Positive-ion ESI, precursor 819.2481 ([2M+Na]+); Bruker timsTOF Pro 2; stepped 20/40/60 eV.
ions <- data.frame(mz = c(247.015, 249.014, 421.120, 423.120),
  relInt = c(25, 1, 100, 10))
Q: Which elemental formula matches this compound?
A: C21H22N2O4S
Q: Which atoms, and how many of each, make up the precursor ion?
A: C42H44N4NaO8S2+
Q: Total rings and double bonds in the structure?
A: 12
Q: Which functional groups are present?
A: sulfonamide, benzene ring
Q: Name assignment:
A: 2-[(1,2-benzoxazol-3-yl)methanesulfonyl]-1-phenyl-7-oxa-2-azaspiro[3.5]nonane
Q: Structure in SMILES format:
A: c1cccc2c(CS(=O)(=O)N3CC4(CCOCC4)C3c3ccccc3)noc12
